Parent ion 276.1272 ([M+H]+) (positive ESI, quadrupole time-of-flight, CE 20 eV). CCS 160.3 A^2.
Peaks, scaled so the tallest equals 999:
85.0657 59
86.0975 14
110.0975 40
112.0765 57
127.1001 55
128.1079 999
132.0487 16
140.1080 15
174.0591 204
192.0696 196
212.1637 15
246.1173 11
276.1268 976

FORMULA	C12H21NO4S
SMILES	O=C(CS(=O)(=O)C1CCOCC1)N1CCCCC1
NAME	2-(oxane-4-sulfonyl)-1-(piperidin-1-yl)ethan-1-one
